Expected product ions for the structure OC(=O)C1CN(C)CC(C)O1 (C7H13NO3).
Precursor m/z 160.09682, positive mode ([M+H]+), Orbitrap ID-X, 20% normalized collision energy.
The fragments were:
strong (>30%): 84.08054 [C5H10N+] 114.09123 [C6H12NO+] 160.09688 [C7H14NO3+]
medium (5-30%): 86.09617 [C5H12N+] 102.05477 [C4H8NO2+]
weak (<5%): 70.06488 [C4H8N+] 85.08836 [C5H11N+]
